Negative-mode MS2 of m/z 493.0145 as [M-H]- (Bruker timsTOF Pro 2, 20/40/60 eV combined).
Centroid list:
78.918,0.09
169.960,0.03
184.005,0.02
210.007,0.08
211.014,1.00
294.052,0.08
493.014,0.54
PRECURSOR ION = C20H16BrF2N4O2S-
FORMULA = C20H17BrF2N4O2S
SMILES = CN(CC(=O)Nc1nc(-c2ccc(F)c(F)c2)cs1)CC(=O)Nc1ccccc1Br
NAME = 2-({[(2-bromophenyl)carbamoyl]methyl}(methyl)amino)-N-[4-(3,4-difluorophenyl)-1,3-thiazol-2-yl]acetamide
